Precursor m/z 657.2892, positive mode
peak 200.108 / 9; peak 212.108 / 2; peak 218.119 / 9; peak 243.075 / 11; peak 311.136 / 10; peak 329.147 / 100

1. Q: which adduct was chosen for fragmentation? [2M+H]+
2. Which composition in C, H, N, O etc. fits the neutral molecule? C16H19F3N2O2
3. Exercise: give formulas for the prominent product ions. 329.147 C16H20F3N2O2+; 311.136 C16H18F3N2O+
4. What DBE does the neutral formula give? 7
5. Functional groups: amide; alcohol; tertiary amine; benzene ring; trifluoromethyl
6. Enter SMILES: C1CCCC1(O)C(=O)Nc1cccc2c1CN(CC(F)(F)F)C2
7. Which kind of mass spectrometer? Bruker timsTOF Pro 2
8. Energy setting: 20/40/60 eV combined
9. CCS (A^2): 236.6
